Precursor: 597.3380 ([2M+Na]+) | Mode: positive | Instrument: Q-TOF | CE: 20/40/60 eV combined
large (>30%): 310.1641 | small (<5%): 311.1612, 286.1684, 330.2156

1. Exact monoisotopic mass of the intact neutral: 287.1746
2. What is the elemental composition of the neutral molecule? C15H21N5O
3. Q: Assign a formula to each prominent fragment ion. 310.1641 C15H21N5NaO+
